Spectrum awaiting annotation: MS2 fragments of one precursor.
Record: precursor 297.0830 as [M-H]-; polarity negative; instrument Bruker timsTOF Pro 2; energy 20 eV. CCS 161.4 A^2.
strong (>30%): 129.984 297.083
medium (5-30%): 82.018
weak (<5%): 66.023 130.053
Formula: C12H15FN4O2S
Smiles: CCCNc1cccc(F)c1NS(=O)(=O)c1c[nH]cn1
